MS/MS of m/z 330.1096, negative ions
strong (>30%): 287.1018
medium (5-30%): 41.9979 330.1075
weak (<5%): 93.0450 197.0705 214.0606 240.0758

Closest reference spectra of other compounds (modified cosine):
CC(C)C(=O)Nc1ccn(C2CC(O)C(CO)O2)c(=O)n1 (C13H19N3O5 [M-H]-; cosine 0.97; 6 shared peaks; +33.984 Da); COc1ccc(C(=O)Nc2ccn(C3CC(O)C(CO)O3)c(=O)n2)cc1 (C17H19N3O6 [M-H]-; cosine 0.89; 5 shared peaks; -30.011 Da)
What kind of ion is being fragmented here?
[M-H]-
Formula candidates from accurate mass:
C16H17N3O5 (+0.2 ppm), C8H19ClFN7O4 (-0.7 ppm), C13H24ClF2NO2S (-4.7 ppm); 28 CHNOPSFCl formulas within 5 ppm
What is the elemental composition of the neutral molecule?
C16H17N3O5
Write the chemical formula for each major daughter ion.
41.9979 CNO-
Give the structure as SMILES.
O=C(Nc1ccn(C2CC(O)C(CO)O2)c(=O)n1)c1ccccc1
Q: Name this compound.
N4-Benzoyl-2'-deoxycytidine
Instrument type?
Orbitrap ID-X
Collision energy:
NCE 20
